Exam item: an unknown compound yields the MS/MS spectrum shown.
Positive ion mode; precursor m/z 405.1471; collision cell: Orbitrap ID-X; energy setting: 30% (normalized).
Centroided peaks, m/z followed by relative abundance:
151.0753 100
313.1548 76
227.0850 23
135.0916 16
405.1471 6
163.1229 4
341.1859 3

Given [M+H]+, one obtains M = 405.1471 - 1.0073 = 404.1398 Da.
81 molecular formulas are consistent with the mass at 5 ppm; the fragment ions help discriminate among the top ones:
C15H25ClN6O3S +0.2 ppm, 99%
C18H26F2N2O2S2 -1.4 ppm, 100%
C20H24N2O5S -1.9 ppm, 100%
C11H26FN6O5PS -2.2 ppm, 100%
Parsimony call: C20H24N2O5S (-1.9 ppm, RDBE 10) beats C18H26F2N2O2S2, which covers the fragments equally but needs more heteroatom kinds.
Breaking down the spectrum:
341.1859 C20H25N2O3+, loss of sulfur dioxide (O2S)
313.1548 C18H21N2O3+, loss of C2H4O2S
227.0850 C10H15N2O2S+, loss of C10H10O3
163.1229 C10H15N2+, loss of C10H10O5S
151.0753 C9H11O2+, loss of C11H14N2O3S
135.0916 C8H11N2+, loss of C12H14O5S
The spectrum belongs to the C20H24N2O5S compound COc1ccc(CC(=O)Nc2cc(N3CCCS3(=O)=O)ccc2C)cc1OC.
